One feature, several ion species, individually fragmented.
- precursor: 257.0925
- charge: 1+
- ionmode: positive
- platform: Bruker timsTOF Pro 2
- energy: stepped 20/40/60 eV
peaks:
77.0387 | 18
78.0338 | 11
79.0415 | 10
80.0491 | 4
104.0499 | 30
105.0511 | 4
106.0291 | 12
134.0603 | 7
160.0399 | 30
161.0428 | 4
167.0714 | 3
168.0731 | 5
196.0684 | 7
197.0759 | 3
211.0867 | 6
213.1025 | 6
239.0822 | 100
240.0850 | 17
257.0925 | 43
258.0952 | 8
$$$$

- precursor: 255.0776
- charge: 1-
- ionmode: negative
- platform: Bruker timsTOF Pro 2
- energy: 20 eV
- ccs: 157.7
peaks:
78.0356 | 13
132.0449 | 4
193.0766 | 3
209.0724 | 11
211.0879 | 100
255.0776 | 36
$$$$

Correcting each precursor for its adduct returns 256.0852 from 257.0925 as [M+H]+; 256.0849 from 255.0776 as [M-H]-.
Determine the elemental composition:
C14H12N2O3
Determine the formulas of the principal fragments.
from the [M+H]+ precursor, 239.0822 C14H11N2O2+; 160.0399 C9H6NO2+; 106.0291 C6H4NO+; 104.0499 C7H6N+; 77.0387 C6H5+
Structure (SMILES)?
Cc1ccc(NC(=O)c2cccnc2)c(C(=O)O)c1
